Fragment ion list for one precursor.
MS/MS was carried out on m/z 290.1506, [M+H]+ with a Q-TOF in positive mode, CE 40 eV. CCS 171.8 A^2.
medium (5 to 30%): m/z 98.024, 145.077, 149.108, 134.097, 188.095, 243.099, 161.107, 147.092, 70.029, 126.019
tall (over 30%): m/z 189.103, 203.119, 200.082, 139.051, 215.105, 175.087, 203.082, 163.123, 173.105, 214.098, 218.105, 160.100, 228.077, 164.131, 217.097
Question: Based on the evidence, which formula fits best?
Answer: C15H19N3O3
Question: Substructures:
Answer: amide, methoxy, aniline nitrogen, benzene ring
Question: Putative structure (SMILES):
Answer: COc1cc(C(=O)N(C)c2ccc(C)c(N(C)C)c2)on1
